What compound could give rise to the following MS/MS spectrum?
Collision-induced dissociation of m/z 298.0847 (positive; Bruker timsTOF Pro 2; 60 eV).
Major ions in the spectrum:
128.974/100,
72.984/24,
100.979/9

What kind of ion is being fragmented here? [M+H]+
Mass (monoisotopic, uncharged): 297.0768
Proposed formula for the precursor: C14H17ClNO4+
Note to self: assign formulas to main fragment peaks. 128.974 C5H2ClO2+, 100.979 C4H2ClO+, 72.984 C3H2Cl+
Composition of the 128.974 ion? C5H2ClO2+
Anyone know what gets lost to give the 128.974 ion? C9H15NO2
Proposed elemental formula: C14H16ClNO4
What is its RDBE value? 7
What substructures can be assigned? ester; amide; methoxy; furan; aryl chloride
SMILES: O=C(c1ccc(Cl)o1)N(C1CC1)C1(C(=O)OC)CCC1
Proper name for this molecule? methyl 1-(N-cyclopropyl-5-chlorofuran-2-amido)cyclobutane-1-carboxylate
